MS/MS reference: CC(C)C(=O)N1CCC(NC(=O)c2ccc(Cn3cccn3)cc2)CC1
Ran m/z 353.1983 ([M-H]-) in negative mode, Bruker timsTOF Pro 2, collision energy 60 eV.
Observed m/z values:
strong (>30%): 67.0303
medium (5-30%): 86.0615 156.0686 157.0759
CCS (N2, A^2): 201.2
